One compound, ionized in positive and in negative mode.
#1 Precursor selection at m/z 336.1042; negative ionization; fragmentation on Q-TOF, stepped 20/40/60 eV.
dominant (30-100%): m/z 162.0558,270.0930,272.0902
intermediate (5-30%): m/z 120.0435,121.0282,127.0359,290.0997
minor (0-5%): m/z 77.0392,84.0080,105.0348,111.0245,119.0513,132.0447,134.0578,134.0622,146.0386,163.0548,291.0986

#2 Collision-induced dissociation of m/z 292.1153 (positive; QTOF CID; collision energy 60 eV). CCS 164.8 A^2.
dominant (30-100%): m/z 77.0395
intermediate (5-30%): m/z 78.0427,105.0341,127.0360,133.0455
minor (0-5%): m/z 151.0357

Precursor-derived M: 291.1060 from 336.1042 as [M+HCOO]-; 291.1080 from 292.1153 as [M+H]+.
formula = C16H15F2NO2
fragments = from the [M+H]+ precursor, 151.0357 C9H5F2+; 127.0360 C7H5F2+
smiles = O=C(NCC(O)Cc1ccc(F)cc1F)c1ccccc1
